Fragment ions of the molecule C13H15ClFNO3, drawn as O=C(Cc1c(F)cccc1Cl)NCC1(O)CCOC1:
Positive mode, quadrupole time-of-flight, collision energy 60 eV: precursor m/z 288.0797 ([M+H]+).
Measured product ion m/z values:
82.066 0.03; 83.030 0.04; 83.050 0.14; 107.030 0.18; 108.037 0.12; 116.991 0.07; 143.006 1.00
